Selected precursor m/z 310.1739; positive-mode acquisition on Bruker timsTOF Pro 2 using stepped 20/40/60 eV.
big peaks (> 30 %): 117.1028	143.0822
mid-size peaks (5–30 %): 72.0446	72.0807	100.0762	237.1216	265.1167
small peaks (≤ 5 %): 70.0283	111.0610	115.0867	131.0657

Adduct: [M+H]+
Neutral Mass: 309.1664
Formula: C13H22F3N3O2
Precursor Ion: C13H23F3N3O2+
Groups: amide, urea, trifluoromethyl
Smiles: CC(NC(=O)NC(C1CCCC1)C(F)(F)F)C(=O)N(C)C
